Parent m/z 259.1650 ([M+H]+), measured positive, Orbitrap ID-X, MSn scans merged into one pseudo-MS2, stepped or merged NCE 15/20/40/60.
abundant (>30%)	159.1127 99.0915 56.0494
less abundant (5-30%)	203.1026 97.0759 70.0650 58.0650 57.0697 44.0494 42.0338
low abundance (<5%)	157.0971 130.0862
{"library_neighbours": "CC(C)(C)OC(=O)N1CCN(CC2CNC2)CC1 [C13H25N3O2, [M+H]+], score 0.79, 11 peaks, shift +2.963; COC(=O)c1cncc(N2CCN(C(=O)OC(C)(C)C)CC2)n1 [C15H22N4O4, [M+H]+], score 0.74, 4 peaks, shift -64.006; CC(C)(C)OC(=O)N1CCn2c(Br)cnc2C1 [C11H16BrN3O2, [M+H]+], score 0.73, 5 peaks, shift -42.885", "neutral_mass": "258.1580", "formula": "C12H22N2O4", "diagnostic_ions": "57.0697 = butyl cation", "smiles": "COC(=O)C1CN(C(=O)OC(C)(C)C)C(C)CN1"}
